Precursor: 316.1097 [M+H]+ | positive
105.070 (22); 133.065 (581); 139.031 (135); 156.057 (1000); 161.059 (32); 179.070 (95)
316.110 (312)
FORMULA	C18H18ClNO2
PRECURSOR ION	C18H19ClNO2+
SMILES	O=C(NCCc1cccc(Cl)c1)C1COc2ccccc2C1
INSTRUMENT	Orbitrap ID-X
COLLISION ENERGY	NCE 20%
